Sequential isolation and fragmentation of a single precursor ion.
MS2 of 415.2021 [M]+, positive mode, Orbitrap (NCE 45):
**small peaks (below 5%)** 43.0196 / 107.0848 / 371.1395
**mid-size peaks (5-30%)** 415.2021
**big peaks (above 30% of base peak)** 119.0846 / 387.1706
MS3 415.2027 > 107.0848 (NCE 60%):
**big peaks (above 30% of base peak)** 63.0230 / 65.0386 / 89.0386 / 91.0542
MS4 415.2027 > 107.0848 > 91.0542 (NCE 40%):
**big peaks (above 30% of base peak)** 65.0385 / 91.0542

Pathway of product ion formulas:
C26H27N2O3+ -(C18H16N2O3)-> C8H11+ -(CH4)-> C7H7+
Question: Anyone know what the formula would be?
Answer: C26H27N2O3+
Question: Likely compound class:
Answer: Benzopyrans / 1-benzopyrans
Question: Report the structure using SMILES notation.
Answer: c1cccc(C(=O)OCC)c1-c1c2ccc(=[N+](C)C)cc-2oc2cc(N(C)C)ccc12
Question: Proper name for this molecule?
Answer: tetramethylrhodamine ethyl ester(1+)
